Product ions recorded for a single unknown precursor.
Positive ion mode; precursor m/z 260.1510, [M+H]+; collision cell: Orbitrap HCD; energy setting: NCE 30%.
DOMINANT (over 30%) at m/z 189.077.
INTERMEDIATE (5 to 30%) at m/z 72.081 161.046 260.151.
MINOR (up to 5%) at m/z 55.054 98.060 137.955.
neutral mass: 259.1433
precursor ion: C13H18N5O+
fragments: 189.077 C9H9N4O+; 161.046 C7H5N4O+; 98.060 C5H8NO+; 72.081 C4H10N+
neutral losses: C4H9N (pyrrolidine) to 189.077
formula: C13H17N5O
rdbe: 8
groups: amide; pyrrolidine; pyrazole
smiles: CCn1cc(-c2[nH]ncc2C(=O)N2CCCC2)cn1
